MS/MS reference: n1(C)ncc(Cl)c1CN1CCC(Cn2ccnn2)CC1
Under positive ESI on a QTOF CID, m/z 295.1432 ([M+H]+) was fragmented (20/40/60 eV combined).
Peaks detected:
# m/z|intensité %
94.066|83
98.097|73
129.020|100
129.024|74
226.111|68
295.141|71
